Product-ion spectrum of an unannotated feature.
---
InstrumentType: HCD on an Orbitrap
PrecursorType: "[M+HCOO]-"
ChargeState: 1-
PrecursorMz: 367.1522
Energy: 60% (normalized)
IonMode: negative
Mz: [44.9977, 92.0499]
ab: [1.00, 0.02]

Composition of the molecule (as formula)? C17H18N6O. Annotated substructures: urea; benzene ring; pyridine. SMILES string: O=C(NCCc1ccncc1)NCc1cn(-c2ccccc2)nn1.
